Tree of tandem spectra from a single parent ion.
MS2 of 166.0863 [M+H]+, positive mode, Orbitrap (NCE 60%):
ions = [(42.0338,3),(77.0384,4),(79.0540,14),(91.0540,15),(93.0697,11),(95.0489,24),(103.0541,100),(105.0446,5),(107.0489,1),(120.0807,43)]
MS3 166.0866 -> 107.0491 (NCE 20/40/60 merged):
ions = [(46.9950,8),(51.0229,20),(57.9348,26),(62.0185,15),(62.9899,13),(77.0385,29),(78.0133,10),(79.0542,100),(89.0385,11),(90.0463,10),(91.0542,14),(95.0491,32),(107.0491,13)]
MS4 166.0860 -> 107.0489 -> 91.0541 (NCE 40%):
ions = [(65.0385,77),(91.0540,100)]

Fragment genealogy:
C9H12NO2+ -(C2H5NO)-> C7H7O+ -(O)-> C7H7+
FORMULA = C9H11NO2
CLASS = Carboxylic acids and derivatives / Amino acids, peptides, and analogues
SMILES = NC(Cc1ccccc1)C(=O)O
NAME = phenylalanine
REPORTED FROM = Caenorhabditis elegans, Escherichia coli and others
